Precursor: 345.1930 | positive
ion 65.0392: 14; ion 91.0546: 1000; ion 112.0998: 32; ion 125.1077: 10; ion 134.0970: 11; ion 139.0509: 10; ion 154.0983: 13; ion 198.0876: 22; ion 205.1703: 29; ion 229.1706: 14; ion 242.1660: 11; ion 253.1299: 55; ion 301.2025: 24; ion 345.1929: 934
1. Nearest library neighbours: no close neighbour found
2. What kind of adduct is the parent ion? [M+H]+
3. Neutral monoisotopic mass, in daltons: 344.1848
4. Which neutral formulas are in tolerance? C12H30Cl2N6O (-0.3 ppm), C18H24N4O3 (+2.6 ppm), C10H28N6O5S (+4.5 ppm), C13H30F2N4S2 (-6.6 ppm); 42 CHNOPSFCl formulas within 10 ppm
5. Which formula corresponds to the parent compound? C18H24N4O3
6. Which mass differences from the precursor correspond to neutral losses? C7H8 (toluene) to 253.1299
7. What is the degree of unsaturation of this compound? 9
8. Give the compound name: 3-[2-(4-benzyl-2-methyl-1,4-diazepan-1-yl)-2-oxoethyl]-5-methyl-2,3-dihydro-1,3,4-oxadiazol-2-one
9. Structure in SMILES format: Cc1nn(CC(=O)N2CCCN(Cc3ccccc3)CC2C)c(=O)o1
10. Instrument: Bruker timsTOF Pro 2
11. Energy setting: 20/40/60 eV combined
12. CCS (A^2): 177.7
